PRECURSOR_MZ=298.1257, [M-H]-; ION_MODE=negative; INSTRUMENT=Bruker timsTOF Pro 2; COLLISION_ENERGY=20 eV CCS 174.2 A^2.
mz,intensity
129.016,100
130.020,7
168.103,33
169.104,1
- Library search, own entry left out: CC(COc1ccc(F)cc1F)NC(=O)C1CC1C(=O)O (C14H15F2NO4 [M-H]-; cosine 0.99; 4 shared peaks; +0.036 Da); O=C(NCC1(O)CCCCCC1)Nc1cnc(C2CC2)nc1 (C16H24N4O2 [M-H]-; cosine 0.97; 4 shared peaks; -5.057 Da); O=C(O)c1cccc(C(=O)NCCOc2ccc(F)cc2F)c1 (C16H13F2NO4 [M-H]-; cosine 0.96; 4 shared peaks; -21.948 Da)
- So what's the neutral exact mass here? 299.1333
- Which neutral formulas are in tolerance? C15H19F2NO3 (-1.1 ppm), C10H20ClF2N5O (+1.8 ppm), C18H18FNO2 (+2.7 ppm), C8H16F3N7O2 (+4.1 ppm), C11H15F2N7O (+7.9 ppm); 27 CHNOPSFCl formulas within 10 ppm
- Give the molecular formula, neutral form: C15H19F2NO3
- Which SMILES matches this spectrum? CCC(C(=O)O)N1CCC(Oc2ccc(F)cc2F)CC1
